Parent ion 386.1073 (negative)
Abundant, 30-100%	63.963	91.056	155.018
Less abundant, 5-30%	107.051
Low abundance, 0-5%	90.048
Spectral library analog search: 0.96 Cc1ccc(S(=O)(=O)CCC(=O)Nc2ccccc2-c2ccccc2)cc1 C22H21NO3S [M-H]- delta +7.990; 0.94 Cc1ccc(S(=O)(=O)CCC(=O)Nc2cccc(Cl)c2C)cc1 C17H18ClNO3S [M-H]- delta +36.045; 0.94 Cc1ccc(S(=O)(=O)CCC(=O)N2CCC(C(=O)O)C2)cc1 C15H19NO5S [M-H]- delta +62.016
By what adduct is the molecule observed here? [M-H]-
Candidate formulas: C20H21NO5S (+1.4 ppm), C14H19F5N3O2P (+2.8 ppm), C9H21ClF3N5O6 (+3.4 ppm), C17H20ClF2N3O3 (-4.0 ppm), C10H19F6N5O2S (-4.6 ppm); 128 CHNOPSFCl formulas within 10 ppm
What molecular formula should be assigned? C20H21NO5S
Determine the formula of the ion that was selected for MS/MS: C20H20NO5S-
Proposed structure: Cc1ccc(S(=O)(=O)Cc2ccc(C(=O)N3CCCC3C(=O)O)cc2)cc1
MS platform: Bruker timsTOF Pro 2
CE: 60 eV
Collision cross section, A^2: 184.2
